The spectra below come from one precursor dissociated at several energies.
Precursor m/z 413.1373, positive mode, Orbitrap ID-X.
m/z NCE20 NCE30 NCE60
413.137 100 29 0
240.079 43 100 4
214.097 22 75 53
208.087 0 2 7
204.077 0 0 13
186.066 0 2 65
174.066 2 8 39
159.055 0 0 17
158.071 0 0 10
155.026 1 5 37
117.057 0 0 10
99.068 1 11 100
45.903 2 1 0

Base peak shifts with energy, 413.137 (C21H22ClN4O3+) first, then 99.068 (C5H9NO+) at the top of the ramp.
Which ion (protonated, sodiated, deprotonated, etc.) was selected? [M+H]+
Fragmentation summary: 240.079 C12H15ClNO2+, 214.097 C12H12N3O+, 186.066 C10H8N3O+, 174.066 C9H8N3O+, 155.026 C8H8ClO+, 117.057 C8H7N+, 99.068 C5H9NO+
Deduce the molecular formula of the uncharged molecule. C21H21ClN4O3
Top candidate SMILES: Cc1cc(OCC(=O)NCCCn2nc(-c3ccncc3)ccc2=O)ccc1Cl
